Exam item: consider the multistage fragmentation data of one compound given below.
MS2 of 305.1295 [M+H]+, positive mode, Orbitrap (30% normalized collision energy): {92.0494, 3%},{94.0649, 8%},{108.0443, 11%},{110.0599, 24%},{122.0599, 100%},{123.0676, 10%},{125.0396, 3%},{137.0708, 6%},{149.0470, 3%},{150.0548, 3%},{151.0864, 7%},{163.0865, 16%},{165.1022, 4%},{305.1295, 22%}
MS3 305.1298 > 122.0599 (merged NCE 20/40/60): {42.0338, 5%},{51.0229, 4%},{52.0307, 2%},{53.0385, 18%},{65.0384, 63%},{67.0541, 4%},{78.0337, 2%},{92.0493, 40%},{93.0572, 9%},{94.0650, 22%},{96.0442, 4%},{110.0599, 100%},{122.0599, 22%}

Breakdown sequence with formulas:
C16H18FN2O3+ -(C9H10FNO2)-> C7H8NO+
- What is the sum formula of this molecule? C16H17FN2O3
- Title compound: 2-(4-FLUOROPHENOXY)-N-[(2-METHOXYPYRIDIN-3-YL)METHYL]-N-METHYLACETAMIDE
- Predicted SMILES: COc1ncccc1CN(C)C(=O)COc1ccc(F)cc1
